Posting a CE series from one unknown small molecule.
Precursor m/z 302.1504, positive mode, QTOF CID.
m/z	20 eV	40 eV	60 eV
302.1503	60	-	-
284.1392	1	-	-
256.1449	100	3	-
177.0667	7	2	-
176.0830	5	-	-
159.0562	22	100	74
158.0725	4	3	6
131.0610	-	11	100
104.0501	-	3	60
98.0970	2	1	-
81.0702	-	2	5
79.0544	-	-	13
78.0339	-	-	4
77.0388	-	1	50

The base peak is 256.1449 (C15H18N3O+) when the collision energy is low and 131.0610 (C8H7N2+) when it is high.
Selected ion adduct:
[M+H]+
Interpreted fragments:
256.1449 C15H18N3O+, 159.0562 C9H7N2O+, 131.0610 C8H7N2+, 104.0501 C7H6N+, 79.0544 C6H7+, 77.0388 C6H5+
Which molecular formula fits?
C16H19N3O3
Structural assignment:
Cc1ccn2cc(C(=O)NC3(C(=O)O)CCCCC3)nc2c1
